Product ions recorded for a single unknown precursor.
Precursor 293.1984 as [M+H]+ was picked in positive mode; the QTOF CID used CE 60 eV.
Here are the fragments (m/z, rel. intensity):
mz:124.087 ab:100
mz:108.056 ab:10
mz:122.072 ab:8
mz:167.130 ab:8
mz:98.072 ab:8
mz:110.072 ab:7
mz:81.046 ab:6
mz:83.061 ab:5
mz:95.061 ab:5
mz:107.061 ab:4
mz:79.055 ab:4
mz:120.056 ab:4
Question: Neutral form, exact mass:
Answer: 292.1899
Question: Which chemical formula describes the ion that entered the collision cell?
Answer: C15H25N4O2+
Question: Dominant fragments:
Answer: 167.130 C8H15N4+; 124.087 C6H10N3+; 122.072 C6H8N3+; 108.056 C5H6N3+; 98.072 C4H8N3+
Question: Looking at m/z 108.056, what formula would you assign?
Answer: C5H6N3+
Question: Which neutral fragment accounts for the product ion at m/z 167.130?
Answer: C7H10O2
Question: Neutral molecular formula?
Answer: C15H24N4O2
Question: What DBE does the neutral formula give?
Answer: 6
Question: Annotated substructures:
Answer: amide, aniline nitrogen, piperazine, pyrazole
Question: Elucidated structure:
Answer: Cc1cc(N2CCN(C(=O)C3CCCOC3C)CC2)n[nH]1
